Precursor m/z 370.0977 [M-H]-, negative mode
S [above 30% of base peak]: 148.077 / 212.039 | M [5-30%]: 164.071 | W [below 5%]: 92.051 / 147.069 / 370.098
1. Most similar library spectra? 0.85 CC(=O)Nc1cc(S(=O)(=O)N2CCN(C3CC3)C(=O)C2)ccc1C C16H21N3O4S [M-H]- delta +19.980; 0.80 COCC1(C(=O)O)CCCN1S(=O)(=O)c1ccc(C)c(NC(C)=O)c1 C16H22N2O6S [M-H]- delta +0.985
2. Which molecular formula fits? C17H17N5O3S
3. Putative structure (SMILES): CCC(=O)Nc1ccc(S(=O)(=O)Nc2cc(-c3ccncc3)n[nH]2)cc1
4. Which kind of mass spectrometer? Bruker timsTOF Pro 2
5. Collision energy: 40 eV
6. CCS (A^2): 191.8
